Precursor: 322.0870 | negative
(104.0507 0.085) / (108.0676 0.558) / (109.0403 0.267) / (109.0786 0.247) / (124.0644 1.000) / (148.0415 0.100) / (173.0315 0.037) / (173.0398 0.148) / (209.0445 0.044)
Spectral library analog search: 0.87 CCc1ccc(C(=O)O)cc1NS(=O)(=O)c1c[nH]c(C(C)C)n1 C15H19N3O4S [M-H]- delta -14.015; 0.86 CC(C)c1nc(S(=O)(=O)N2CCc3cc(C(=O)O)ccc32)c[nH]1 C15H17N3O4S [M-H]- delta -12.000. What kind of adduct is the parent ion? [M-H]-. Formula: C14H17N3O4S. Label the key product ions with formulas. 148.0415 C8H6NO2-; 109.0786 C6H9N2-; 104.0507 C7H6N-. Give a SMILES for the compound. Cc1ccc(NS(=O)(=O)c2c[nH]c(C(C)C)n2)cc1C(=O)O. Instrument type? Bruker timsTOF Pro 2. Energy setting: 40 eV. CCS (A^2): 175.0.
